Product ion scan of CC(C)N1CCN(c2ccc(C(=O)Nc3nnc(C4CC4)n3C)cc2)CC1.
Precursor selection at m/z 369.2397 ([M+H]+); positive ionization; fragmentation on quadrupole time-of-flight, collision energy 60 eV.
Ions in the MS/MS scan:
ABUNDANT, >30%: 105.034 118.042 146.060 160.100 165.078 188.131 231.149 284.152
